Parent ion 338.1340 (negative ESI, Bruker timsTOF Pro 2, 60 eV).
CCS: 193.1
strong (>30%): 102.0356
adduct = [M-H]-
formula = C19H21N3OS
groups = amide, tertiary amine, nitrile, benzene ring, piperidine, thiophene
smiles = c1cc(C#N)ccc1C(=O)NCC1CCN(Cc2cccs2)CC1
